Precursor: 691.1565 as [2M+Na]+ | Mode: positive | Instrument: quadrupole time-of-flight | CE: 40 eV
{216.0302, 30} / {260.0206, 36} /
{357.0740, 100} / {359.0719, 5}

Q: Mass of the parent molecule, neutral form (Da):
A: 334.0833
Q: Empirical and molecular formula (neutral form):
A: C15H15ClN4O3
